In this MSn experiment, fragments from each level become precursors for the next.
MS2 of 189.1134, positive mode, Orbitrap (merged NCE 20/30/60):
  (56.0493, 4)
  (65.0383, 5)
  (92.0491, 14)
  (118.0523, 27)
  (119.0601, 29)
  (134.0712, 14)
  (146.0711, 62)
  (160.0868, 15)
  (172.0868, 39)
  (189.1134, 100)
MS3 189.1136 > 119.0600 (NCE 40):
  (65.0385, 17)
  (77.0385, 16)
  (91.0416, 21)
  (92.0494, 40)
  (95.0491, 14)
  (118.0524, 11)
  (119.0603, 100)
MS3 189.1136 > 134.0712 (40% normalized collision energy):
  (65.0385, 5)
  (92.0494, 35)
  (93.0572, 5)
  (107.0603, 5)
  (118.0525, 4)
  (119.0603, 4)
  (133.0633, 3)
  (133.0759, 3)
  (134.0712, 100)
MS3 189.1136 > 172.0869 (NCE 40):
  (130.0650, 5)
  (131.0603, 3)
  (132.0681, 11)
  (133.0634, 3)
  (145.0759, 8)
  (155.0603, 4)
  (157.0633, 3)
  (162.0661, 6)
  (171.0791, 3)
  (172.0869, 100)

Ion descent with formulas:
C10H13N4+ -(C3H6N2)-> C7H7N2+
C10H13N4+ -(C3H5N)-> C7H8N3+
C10H13N4+ -(H3N)-> C10H10N3+
1. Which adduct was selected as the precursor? [M+H]+
2. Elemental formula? C10H12N4
3. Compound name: 1-(1H-1,3-Benzodiazol-2-yl)azetidin-3-amine
4. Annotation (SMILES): NC1CN(c2nc3ccccc3[nH]2)C1
